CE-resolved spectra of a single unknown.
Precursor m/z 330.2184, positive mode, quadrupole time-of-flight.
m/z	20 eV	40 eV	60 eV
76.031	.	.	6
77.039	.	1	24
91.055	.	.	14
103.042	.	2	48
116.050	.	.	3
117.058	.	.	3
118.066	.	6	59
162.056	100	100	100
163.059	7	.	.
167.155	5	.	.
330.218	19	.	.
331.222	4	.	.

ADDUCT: [M+H]+
FRAGMENTS: 162.056 C9H8NO2+; 118.066 C8H8N+; 103.042 C7H5N+; 91.055 C7H7+; 77.039 C6H5+
FORMULA: C19H27N3O2
SMILES: CN1CCN(Cc2ccc3c(c2)oc(=O)n3C)C2(CCCCC2)C1
